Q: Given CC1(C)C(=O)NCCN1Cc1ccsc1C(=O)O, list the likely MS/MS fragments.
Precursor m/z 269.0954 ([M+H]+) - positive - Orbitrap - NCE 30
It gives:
m/e Height annotation
269.0957 149 C12H17N2O3S+
241.1008 842 C11H17N2O2S+
223.0901 65 C11H15N2OS+
198.0584 289 C9H12NO2S+
184.0428 124 C8H10NO2S+
166.0322 94 C8H8NOS+
141.0005 999 C6H5O2S+
112.0756 84 C6H10NO+
